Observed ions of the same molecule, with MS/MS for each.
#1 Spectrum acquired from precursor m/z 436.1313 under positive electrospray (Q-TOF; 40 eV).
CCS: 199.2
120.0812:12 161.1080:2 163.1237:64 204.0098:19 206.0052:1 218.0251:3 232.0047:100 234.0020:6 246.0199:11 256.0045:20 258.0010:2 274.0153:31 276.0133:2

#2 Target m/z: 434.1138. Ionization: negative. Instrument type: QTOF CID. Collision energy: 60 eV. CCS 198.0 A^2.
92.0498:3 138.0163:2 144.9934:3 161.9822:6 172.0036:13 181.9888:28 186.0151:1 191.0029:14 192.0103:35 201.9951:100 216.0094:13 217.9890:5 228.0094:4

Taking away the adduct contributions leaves 435.1240 from 436.1313 as [M+H]+; 435.1211 from 434.1138 as [M-H]-.
1. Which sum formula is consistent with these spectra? C21H20F3N3O2S
2. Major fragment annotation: from the [M-H]- precursor, 217.9890 C8H3F3NOS-; 201.9951 C8H3F3NS-; 192.0103 C7H5F3NS-; 191.0029 C7H4F3NS-; 172.0036 C7H4F2NS-
3. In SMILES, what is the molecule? O=C1Nc2cc(C(F)(F)F)ccc2SC1CC(=O)N1CCN(c2ccccc2)CC1
